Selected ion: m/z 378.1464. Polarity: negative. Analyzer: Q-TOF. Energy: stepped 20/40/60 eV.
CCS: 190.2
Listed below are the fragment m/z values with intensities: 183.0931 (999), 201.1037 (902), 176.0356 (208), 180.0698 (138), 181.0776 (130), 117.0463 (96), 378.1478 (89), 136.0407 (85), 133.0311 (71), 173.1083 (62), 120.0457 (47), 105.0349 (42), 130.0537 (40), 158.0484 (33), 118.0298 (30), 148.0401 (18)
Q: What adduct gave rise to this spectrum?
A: [M-H]-
Q: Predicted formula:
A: C21H21N3O4
Q: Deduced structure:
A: NC(=O)c1ccccc1OCC(=O)N1c2ccccc2NC(=O)C12CCCC2
Q: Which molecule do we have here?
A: 2-(2-oxo-2-{3'-oxo-3',4'-dihydro-1'H-spiro[cyclopentane-1,2'-quinoxalin]-1'-yl}ethoxy)benzamide
